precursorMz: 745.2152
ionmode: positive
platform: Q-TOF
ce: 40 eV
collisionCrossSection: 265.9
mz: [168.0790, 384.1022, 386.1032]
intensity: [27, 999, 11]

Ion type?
[2M+Na]+
Q: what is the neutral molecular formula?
C19H17F2NO4
Count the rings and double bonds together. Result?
11
Substructures:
carboxylic acid, amide, benzene ring, pyrrolidine
Give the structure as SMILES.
O=C(O)C1CCC(c2ccccc2)N1C(=O)c1ccc(OC(F)F)cc1
Molecule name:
(5S)-1-[4-(difluoromethoxy)benzoyl]-5-phenylpyrrolidine-2-carboxylic acid
